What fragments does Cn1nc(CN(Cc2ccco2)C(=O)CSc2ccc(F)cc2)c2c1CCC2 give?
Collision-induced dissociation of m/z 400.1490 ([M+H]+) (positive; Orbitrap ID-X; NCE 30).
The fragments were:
53.0384: 3 = C4H5+, 81.0331: 100 = C5H5O+, 135.0914: 89 = C8H11N2+, 150.1022: 3 = C8H12N3+, 203.1179: 6, 215.1181: 6 = C13H15N2O+
